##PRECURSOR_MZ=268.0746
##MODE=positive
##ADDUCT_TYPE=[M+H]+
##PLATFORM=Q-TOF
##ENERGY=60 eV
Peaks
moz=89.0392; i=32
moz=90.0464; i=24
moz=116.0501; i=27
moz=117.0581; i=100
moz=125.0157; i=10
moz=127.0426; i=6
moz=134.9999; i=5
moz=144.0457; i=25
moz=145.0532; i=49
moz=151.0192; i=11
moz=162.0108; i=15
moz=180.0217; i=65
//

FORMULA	C13H14ClNO3
GROUPS	alcohol; methoxy; benzene ring; pyridine; aryl chloride
SMILES	COCC(O)COc1cnc2ccc(Cl)cc2c1
